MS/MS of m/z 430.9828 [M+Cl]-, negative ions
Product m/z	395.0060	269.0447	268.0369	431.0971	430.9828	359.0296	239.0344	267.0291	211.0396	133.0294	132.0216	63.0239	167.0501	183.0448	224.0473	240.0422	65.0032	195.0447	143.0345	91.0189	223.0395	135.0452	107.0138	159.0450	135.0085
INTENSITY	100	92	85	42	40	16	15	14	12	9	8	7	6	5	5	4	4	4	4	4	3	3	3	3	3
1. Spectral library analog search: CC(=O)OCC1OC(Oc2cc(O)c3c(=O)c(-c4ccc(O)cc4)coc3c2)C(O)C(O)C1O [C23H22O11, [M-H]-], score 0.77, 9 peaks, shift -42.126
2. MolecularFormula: C12H19Cl3O8
3. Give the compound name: Trichlorogalactosucrose
4. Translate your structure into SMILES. OCC1OC(OC2(CCl)OC(CCl)C(O)C2O)C(O)C(O)C1Cl
5. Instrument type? Orbitrap ID-X, MSn scans merged into one pseudo-MS2
6. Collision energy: stepped or merged NCE 20/30/40/60
